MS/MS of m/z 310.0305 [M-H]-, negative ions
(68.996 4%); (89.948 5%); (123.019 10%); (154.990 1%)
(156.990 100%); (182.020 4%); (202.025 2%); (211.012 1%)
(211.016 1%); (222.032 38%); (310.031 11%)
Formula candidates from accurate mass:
C10H12F3N3OS2 (+1.2 ppm), C9H14ClF4NO2S (+2.5 ppm), C18H5F4N (+6.3 ppm); 73 CHNOPSFCl formulas within 10 ppm
Composition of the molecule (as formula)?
C10H12F3N3OS2
Precursor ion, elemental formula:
C10H11F3N3OS2-
Degree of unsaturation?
5
Substructures:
amide; thioether; trifluoromethyl
Report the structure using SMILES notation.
CC(Sc1nnc(C2CC2)s1)C(=O)NCC(F)(F)F
Instrument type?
Bruker timsTOF Pro 2
Which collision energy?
stepped 20/40/60 eV
CCS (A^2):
165.7
